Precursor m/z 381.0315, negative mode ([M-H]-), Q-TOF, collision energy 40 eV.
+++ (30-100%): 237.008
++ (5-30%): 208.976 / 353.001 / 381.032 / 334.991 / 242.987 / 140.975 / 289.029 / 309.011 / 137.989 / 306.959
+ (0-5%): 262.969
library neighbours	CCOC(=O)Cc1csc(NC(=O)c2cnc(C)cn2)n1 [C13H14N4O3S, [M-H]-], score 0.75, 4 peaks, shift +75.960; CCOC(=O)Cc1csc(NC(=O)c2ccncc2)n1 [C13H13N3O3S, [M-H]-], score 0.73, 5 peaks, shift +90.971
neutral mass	382.0390
candidate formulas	C15H15N2O6PS (-0.2 ppm), C16H15ClN2O5S (-0.6 ppm), C13H3F5N8O (+9.9 ppm); 204 CHNOPSFCl formulas within 10 ppm
formula	C16H15ClN2O5S
smiles	CCOC(=O)Cc1csc(NC(=O)c2cc(Cl)c3c(c2)OCCO3)n1
name	ethyl 2-[2-(8-chloro-2,3-dihydro-1,4-benzodioxine-6-amido)-1,3-thiazol-4-yl]acetate
